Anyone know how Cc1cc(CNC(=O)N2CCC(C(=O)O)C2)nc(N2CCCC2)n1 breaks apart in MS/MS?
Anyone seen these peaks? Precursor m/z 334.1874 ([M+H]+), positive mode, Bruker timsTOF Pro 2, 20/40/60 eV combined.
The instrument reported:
176.1193	18	C10H14N3+
177.0779	3	C8H9N4O+
191.1301	6	C10H15N4+
219.1250	100	C11H15N4O+
334.1886	38	C16H24N5O3+
